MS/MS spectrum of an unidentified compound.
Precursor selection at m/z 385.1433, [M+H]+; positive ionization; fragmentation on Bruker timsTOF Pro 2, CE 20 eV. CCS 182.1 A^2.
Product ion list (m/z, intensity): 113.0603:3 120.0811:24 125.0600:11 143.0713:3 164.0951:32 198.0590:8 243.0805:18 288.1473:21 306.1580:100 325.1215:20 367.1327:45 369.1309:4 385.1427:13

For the [M+H]+ case the neutral comes to 385.1433 - 1.0073 = 384.1360 Da.
We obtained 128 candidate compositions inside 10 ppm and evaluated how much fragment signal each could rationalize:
C10H24N8O4S2 -0.4 ppm, 99%
C15H18F2N6O4 +0.7 ppm, 99%
C17H24N2O6S +1.3 ppm, 99%
C18H20N6O2S -2.1 ppm, 99%
Coverage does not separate C17H24N2O6S from C10H24N8O4S2; the formula is C17H24N2O6S (+1.3 ppm, RDBE 7).
The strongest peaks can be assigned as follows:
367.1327 C17H23N2O5S+, loss of water (H2O)
325.1215 C15H21N2O4S+, loss of acetic acid (C2H4O2)
306.1580 C16H22N2O4+, loss of CH3O2S
164.0951 C9H12N2O+, loss of C8H13O5S
120.0811 C8H10N+, loss of C9H15NO6S
Identified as Cc1ccccc1N(CC(=O)NC1(CC(=O)O)CCOCC1)S(C)(=O)=O (molecular formula C17H24N2O6S).
